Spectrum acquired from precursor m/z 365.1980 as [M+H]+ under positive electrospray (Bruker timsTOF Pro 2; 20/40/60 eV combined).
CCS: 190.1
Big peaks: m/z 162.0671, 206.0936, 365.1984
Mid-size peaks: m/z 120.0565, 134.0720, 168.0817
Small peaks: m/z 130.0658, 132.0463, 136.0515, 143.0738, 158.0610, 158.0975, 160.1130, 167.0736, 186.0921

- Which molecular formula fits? C21H24N4O2
- Predicted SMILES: O=C(Nc1cccnc1N1CCOCC1)N1CC2(CCC2)c2ccccc21
